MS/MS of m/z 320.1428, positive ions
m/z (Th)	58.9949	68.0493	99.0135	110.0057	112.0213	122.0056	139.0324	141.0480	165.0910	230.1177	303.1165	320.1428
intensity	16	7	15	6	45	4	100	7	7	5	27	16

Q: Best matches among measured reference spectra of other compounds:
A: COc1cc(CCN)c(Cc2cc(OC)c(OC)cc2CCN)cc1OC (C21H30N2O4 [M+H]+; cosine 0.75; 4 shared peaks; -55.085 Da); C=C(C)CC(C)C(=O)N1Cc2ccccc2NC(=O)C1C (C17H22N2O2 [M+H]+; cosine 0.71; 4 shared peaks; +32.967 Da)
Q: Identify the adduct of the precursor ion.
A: [M+H]+
Q: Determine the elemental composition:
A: C16H21N3O2S
Q: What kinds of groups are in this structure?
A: methoxy, secondary amine, thioether, benzene ring, pyrimidine
Q: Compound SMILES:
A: COc1ccc(CCNCc2cnc(SC)nc2)cc1OC
Q: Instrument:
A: Orbitrap ID-X, MSn scans merged into one pseudo-MS2
Q: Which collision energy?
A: stepped or merged NCE 15/20/40/60
